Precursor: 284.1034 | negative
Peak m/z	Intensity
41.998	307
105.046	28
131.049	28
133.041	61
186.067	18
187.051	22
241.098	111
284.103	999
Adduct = [M-H]-
Neutral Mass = 285.1113
Formula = C15H15N3O3
Fragments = 133.041 C7H5N2O-, 41.998 CNO-
Diagnostic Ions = 41.998 = cyanate
Smiles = O=C(Nc1ccc(-c2noc(=O)[nH]2)cc1)C1CC=CCC1
Instrument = Orbitrap ID-X, MSn scans merged into one pseudo-MS2
Collision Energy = stepped or merged NCE 20/40/45/60
